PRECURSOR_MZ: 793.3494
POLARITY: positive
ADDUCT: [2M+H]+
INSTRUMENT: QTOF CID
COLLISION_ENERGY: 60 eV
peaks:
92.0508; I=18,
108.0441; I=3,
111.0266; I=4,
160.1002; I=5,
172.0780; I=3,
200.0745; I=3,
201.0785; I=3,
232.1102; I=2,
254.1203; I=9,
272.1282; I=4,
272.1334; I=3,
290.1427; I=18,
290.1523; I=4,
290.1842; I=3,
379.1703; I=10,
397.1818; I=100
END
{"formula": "C19H28N2O5S", "groups": "amide, alcohol, benzene ring, morpholine", "smiles": "N1(C(=O)C(O)C(C)(C)O)CCOC2(CCS(=O)(=Nc3ccccc3)CC2)C1"}
